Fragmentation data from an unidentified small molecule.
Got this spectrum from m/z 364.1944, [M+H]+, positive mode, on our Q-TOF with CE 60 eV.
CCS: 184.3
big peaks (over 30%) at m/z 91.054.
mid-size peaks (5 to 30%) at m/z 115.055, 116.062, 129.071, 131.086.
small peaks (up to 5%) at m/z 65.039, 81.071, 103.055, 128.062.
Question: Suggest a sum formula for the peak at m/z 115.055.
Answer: C9H7+
Question: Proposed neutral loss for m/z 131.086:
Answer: C10H19NO3S
Question: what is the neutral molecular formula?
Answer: C20H29NO3S
Question: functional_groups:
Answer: amide; benzene ring
Question: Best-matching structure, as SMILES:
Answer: CC1CCCCC1NC(=O)C(C)S(=O)(=O)Cc1ccccc1C1CC1
